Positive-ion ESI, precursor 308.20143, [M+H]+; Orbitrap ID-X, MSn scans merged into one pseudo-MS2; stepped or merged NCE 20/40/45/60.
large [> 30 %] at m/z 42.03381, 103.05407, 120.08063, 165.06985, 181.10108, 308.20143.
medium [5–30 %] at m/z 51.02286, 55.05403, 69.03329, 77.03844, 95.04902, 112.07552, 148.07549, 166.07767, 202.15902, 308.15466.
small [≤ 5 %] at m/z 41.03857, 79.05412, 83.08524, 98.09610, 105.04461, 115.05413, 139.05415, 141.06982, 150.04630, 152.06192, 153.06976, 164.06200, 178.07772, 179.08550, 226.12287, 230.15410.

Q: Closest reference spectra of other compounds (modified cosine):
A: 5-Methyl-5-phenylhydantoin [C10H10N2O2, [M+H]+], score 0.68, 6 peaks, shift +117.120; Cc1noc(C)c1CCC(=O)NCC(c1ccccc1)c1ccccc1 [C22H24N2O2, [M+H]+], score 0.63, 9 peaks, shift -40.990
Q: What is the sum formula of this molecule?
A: C21H25NO
Q: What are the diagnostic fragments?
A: 77.03844 = phenyl
Q: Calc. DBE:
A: 10
Q: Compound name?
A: N-cyclohexyl-2,2-diphenylpropanamide
Q: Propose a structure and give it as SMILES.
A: CC(C(=O)NC1CCCCC1)(c1ccccc1)c1ccccc1
